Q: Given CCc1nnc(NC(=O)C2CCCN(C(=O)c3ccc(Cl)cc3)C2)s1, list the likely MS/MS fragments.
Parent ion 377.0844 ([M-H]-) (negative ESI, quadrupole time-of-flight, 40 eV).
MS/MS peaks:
over 30%: m/z 290.070
5 to 30%: m/z 180.022 [C9H7ClNO-], 128.029 [C4H6N3S-]
up to 5%: m/z 154.991, 377.083 [C17H18ClN4O2S-]
